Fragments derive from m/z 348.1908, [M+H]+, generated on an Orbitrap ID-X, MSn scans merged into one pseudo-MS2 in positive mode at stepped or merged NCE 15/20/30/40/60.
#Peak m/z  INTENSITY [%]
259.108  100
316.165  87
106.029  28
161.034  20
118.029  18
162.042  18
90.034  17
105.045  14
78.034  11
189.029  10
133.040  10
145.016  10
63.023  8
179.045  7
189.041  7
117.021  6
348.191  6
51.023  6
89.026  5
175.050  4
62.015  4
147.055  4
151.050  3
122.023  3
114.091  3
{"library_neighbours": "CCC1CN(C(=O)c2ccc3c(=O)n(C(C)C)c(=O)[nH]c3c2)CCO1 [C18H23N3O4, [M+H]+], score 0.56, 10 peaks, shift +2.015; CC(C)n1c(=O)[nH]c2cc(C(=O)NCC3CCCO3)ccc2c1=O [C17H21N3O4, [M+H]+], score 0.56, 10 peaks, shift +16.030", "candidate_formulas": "C11H22FN9O3 (+1.6 ppm), C18H25N3O4 (-2.8 ppm), C11H25N9O2S (-4.8 ppm), C14H21N9O2 (+4.9 ppm); 18 CHNOPSFCl formulas within 5 ppm", "formula": "C18H25N3O4", "smiles": "CCCCCn1c(=O)[nH]c2cc(C(=O)NCCCOC)ccc2c1=O", "name": "N-(3-methoxypropyl)-2,4-dioxo-3-pentyl-1,2,3,4-tetrahydroquinazoline-7-carboxamide"}
